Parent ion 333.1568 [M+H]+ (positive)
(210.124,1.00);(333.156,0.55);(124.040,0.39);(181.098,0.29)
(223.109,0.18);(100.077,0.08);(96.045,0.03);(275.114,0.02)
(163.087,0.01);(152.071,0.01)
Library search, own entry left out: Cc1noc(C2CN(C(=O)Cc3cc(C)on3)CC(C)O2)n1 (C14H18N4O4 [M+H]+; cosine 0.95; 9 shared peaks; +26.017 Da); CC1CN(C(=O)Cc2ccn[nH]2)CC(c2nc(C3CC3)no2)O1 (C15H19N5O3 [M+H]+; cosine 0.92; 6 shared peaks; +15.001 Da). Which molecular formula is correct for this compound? C16H20N4O4. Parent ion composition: C16H21N4O4+. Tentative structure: O1C(C)CN(C(=O)Cc2cc(C)on2)CC1c1nc(C2CC2)no1. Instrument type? Bruker timsTOF Pro 2. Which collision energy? 20 eV.
